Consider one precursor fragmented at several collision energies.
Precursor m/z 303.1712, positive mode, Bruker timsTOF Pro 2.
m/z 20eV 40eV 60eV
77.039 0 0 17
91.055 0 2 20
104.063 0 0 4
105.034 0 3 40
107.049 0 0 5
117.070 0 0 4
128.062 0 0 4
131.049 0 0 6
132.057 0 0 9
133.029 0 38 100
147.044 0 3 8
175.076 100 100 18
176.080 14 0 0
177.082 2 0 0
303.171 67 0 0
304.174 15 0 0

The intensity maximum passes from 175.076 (C11H11O2+) at low energy to 133.029 (C8H5O2+) at high energy.
Adduct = [M+H]+
Formula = C17H22N2O3
Smiles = CC1(C)COc2c(C(=O)N3CCC(CC(N)=O)C3)cccc21
